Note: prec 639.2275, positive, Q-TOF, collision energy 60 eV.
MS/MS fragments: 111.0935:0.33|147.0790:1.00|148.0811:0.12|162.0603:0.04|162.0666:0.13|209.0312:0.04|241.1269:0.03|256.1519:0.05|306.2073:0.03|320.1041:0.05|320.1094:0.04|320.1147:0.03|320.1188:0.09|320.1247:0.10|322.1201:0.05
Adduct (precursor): [2M+H]+
What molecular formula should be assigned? C14H17N5O2S
Label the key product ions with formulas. 111.0935 C6H11N2+
RDBE: 9
Structure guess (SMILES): CCn1cc(S(=O)(=O)Nc2ccc3[nH]c(C)nc3c2)nc1C
